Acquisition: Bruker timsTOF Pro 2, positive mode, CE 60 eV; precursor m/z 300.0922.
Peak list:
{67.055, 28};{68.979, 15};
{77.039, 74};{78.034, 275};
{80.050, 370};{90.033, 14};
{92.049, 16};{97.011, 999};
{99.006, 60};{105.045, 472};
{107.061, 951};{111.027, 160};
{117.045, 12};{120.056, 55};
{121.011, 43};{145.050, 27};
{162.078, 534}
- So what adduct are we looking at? [M+H]+
- Uncharged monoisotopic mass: 299.0841
- Precursor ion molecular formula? C14H14N5OS+
- Identify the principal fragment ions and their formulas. 162.078 C7H8N5+; 97.011 C5H5S+; 80.050 C5H6N+
- Determine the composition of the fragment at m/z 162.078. C7H8N5+
- Proposed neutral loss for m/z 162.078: C7H6OS
- Formula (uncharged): C14H13N5OS
- Determine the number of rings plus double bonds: 11
- Functional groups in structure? amide, pyridine, thiophene
- What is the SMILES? O=C(CCc1ccsc1)Nc1nnc(-c2ccccn2)[nH]1
